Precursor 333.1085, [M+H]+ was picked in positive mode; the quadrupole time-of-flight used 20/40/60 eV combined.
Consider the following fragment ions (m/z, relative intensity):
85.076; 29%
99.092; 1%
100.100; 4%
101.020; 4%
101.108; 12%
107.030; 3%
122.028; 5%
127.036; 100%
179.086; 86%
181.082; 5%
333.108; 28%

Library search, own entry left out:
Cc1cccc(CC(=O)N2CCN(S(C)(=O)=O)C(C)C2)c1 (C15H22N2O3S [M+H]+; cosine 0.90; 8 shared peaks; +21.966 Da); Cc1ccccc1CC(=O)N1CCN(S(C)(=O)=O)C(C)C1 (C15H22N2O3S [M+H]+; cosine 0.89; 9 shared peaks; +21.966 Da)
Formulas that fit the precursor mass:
C16H16N2O6 (+1.2 ppm), C14H18F2N2O3S (+1.8 ppm), C11H17ClF4N4O (-4.5 ppm), C8H21ClN6O4S (-6.4 ppm), C19H18ClFO2 (+9.9 ppm); 81 CHNOPSFCl formulas within 10 ppm
Give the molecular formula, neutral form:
C14H18F2N2O3S
Structure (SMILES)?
CC1CN(C(=O)Cc2cc(F)ccc2F)CCN1S(C)(=O)=O
